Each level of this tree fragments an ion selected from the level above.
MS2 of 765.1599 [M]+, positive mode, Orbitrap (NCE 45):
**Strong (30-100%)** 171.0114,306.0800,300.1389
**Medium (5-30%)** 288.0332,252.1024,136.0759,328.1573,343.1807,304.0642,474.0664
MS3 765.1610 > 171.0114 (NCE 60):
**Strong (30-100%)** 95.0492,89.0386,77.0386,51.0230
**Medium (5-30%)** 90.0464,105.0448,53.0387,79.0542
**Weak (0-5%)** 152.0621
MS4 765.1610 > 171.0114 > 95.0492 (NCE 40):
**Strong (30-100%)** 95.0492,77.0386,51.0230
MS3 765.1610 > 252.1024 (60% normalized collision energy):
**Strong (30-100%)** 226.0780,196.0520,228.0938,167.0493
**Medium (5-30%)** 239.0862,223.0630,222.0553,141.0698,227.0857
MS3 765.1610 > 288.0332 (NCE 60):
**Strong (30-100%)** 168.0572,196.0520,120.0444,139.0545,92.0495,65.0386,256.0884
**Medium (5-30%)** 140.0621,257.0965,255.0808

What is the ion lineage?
C37H37N2O10S3+ -(C30H30N2O7S2)-> C7H7O3S+ -(CO2S)-> C6H7O+
Q: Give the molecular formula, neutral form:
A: C37H37N2O10S3+
Q: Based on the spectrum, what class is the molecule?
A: Phenylmethylamines
Q: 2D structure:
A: CCN(Cc1cccc(S(=O)(=O)O)c1)c1ccc(C(=C2C=CC(=[N+](CC)Cc3cccc(S(=O)(=O)O)c3)C=C2)c2ccc(O)cc2S(=O)(=O)O)cc1
